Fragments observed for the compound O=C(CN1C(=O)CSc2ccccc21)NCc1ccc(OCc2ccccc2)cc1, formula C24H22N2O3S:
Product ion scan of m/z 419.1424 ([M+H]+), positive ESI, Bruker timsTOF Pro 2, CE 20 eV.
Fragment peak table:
91.054, 1000 "C7H7+" / 195.141, 70 / 197.097, 772 "C14H13O+" / 206.029, 100 "C10H8NO2S+"
